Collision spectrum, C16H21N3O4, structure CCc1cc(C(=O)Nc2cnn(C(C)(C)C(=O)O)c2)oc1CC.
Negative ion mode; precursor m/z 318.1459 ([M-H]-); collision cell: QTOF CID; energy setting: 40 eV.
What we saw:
258.1251 14
232.1092 16
149.0607 7
134.0352 4
123.0816 100
123.0564 14
108.0564 3
108.0204 35
